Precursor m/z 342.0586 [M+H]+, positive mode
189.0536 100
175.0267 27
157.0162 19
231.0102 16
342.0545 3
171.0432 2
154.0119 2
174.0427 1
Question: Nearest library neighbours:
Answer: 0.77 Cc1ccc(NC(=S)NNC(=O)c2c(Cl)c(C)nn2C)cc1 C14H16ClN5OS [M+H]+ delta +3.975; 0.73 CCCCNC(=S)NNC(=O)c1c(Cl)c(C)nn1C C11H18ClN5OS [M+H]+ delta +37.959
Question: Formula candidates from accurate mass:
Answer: C13H13ClFN5OS (0.0 ppm), C15H17Cl2N3S (-2.1 ppm), C9H14F2N5O3PS (-2.9 ppm), C10H14ClF2N5O2S (-3.4 ppm), C8H8ClF4N9 (-4.1 ppm); 50 CHNOPSFCl formulas within 5 ppm
Question: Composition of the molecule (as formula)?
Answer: C13H13ClFN5OS
Question: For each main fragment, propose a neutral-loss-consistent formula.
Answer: 231.0102 C7H8ClN4OS+; 189.0536 C6H10ClN4O+; 157.0162 C6H6ClN2O+
Question: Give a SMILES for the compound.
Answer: Cc1c(Cl)c(C(=O)NNC(=S)Nc2ccc(F)cc2)nn1C
Question: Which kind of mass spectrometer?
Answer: Orbitrap ID-X
Question: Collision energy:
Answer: NCE 20
